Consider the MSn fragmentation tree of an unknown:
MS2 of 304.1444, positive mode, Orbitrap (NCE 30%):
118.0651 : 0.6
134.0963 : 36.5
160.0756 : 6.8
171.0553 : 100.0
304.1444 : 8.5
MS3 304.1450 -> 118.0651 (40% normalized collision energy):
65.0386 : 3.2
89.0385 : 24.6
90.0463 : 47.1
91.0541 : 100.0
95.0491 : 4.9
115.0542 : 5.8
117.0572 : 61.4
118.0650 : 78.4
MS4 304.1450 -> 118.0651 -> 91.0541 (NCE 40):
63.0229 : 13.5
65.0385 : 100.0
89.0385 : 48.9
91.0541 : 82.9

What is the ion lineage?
C19H18N3O+ -(C11H10N2O)-> C8H8N+ -(CHN)-> C7H7+
adduct: [M+H]+
formula: C19H17N3O
smiles: c12ccccc1N(C(=O)c1cn[nH]c1-c1ccccc1)CC2C
